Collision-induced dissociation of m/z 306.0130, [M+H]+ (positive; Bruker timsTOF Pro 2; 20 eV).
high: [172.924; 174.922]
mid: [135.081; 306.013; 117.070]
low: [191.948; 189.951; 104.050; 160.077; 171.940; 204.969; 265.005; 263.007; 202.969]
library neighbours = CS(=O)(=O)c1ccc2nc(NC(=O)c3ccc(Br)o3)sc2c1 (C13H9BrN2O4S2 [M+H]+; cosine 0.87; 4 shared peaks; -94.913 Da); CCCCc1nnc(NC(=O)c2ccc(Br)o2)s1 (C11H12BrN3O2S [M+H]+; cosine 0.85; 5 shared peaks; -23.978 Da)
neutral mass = 305.0051
formula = C14H12BrNO2
groups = amide, benzene ring, furan, aryl bromide
smiles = O=C(NC1(c2ccccc2)CC1)c1occc1Br
